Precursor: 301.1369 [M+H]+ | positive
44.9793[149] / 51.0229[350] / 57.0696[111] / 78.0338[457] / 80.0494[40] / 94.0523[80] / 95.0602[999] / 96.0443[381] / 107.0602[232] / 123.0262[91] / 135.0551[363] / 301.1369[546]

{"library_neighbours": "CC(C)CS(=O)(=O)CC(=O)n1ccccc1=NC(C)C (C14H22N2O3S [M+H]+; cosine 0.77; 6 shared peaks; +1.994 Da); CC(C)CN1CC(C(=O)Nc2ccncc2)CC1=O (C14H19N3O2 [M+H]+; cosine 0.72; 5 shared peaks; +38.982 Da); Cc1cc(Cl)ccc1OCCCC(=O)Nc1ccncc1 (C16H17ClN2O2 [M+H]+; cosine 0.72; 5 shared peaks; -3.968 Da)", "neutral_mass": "300.1296", "candidate_formulas": "C17H20N2OS (0.0 ppm), C9H16N8O4 (+0.6 ppm), C9H22ClFN6S (-1.0 ppm); 15 CHNOPSFCl formulas within 5 ppm", "formula": "C17H20N2OS", "fragments": "135.0551 C7H7N2O+, 107.0602 C6H7N2+, 95.0602 C5H7N2+, 78.0338 C5H4N+, 44.9793 CHS+", "smiles": "CC(C)(C)c1ccc(SCC(=O)Nc2ccccn2)cc1", "instrument": "Orbitrap ID-X, MSn scans merged into one pseudo-MS2", "collision_energy": "merged NCE 20/30/40/45/60"}
